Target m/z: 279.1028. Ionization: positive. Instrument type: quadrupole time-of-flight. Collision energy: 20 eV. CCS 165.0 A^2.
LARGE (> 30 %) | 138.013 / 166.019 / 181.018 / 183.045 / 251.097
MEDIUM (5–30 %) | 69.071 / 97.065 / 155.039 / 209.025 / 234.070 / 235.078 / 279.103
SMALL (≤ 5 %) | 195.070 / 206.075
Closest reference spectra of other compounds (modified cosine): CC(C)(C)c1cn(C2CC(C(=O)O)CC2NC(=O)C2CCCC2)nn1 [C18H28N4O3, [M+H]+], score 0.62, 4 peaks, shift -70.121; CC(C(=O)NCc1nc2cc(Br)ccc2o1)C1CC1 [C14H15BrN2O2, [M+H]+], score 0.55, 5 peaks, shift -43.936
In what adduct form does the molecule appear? [M+H]+
Formula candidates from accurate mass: C11H14N6OS (+2.0 ppm), C6H14F4N6S (+6.6 ppm), C10H18N2O5S (+6.8 ppm), C15H18O3S (-7.7 ppm), C11H11FN6O2 (+10.0 ppm); 32 CHNOPSFCl formulas within 10 ppm
Formula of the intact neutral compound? C11H14N6OS
Top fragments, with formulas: 209.025 C6H5N6OS+; 183.045 C5H7N6S+; 166.019 C5H4N5S+
Note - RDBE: 8
Translate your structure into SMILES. CC(C(=O)NCc1nc(-c2nn[nH]n2)cs1)C1CC1
